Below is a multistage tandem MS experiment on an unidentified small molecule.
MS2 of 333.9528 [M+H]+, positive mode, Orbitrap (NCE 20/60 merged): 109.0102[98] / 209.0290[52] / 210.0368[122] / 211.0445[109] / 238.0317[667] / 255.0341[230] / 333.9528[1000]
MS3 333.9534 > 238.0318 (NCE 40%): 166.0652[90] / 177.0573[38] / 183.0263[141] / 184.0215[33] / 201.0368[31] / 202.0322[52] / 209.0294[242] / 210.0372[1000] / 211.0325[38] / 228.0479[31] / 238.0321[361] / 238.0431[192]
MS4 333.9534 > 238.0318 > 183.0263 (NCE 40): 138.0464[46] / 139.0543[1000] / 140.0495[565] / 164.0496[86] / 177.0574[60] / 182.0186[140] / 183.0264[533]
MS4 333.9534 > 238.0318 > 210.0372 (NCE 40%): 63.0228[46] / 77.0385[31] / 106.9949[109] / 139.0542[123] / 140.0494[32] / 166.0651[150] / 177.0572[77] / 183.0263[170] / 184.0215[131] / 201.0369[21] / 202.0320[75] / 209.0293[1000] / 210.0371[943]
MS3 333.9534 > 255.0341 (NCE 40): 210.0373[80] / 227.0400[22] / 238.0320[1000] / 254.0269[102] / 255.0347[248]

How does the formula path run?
C14H9BrNO2S+ -(BrHO)-> C14H8NOS+ -(C2HNO)-> C12H7S+
C14H9BrNO2S+ -(BrHO)-> C14H8NOS+ -(CO)-> C13H8NS+
C14H9BrNO2S+ -(Br)-> C14H9NO2S+
1. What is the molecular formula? C14H8BrNO2S
2. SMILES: O=C(O)c1ccc2nc(-c3ccccc3Br)sc2c1
3. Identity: 2-(2-bromophenyl)-1,3-benzothiazole-6-carboxylic acid
